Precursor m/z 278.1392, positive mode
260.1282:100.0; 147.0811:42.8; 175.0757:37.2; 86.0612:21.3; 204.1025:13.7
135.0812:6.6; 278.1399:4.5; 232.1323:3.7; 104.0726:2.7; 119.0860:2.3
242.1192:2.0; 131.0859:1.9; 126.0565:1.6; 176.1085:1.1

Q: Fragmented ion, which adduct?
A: [M+H]+
Q: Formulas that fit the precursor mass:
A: C15H19NO4 (+1.9 ppm), C12H20FNO5 (-2.3 ppm), C13H21F2NOS (+2.6 ppm), C6H18F3N7S (+8.2 ppm); 15 CHNOPSFCl formulas within 10 ppm
Q: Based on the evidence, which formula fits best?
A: C15H19NO4
Q: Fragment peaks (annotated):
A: 260.1282 C15H18NO3+; 204.1025 C12H14NO2+; 175.0757 C11H11O2+; 147.0811 C10H11O+; 86.0612 C4H8NO+
Q: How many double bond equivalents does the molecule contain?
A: 7
Q: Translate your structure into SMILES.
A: Cc1cc2c(cc1C)OC(C(=O)NCC(C)C(=O)O)C2
Q: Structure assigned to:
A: 3-[(5,6-dimethyl-2,3-dihydro-1-benzofuran-2-yl)formamido]-2-methylpropanoic acid
Q: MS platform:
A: Bruker timsTOF Pro 2
Q: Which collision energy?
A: 20 eV
Q: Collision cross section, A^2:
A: 166.9
